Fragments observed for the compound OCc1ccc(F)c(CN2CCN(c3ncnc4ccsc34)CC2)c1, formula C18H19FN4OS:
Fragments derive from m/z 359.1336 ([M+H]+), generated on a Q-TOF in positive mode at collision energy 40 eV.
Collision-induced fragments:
| m/z | rel. int. |
|---|---|
| 123.0605 | 482 |
| 136.0097 | 74 |
| 137.0167 | 412 |
| 139.0557 | 478 |
| 144.0810 | 132 |
| 151.0316 | 258 |
| 152.0300 | 66 |
| 164.0275 | 167 |
| 165.0357 | 401 |
| 170.0976 | 120 |
| 176.0280 | 145 |
| 178.0436 | 999 |
| 180.0409 | 67 |
| 218.0625 | 319 |
| 223.1237 | 87 |
| 359.1347 | 435 |
Collision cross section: 187.0
